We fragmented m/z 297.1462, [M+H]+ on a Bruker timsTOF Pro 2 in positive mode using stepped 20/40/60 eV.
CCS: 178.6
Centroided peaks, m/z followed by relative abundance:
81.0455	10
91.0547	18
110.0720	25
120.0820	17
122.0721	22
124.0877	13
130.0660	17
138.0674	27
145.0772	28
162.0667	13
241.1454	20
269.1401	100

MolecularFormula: C15H16N6O
Annotation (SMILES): Cc1cccc(-n2cc(C(=O)Nc3cc(C)nn3C)nn2)c1
